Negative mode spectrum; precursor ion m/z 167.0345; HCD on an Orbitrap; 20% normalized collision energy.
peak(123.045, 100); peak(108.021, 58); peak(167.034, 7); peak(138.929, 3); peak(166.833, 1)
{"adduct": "[M-H]-", "candidate_formulas": "C6H10F2OS (-1.6 ppm), C8H8O4 (-2.9 ppm)", "formula": "C8H8O4", "smiles": "COc1cccc(O)c1C(=O)O", "name": "2-Hydroxy-6-methoxybenzoic acid"}
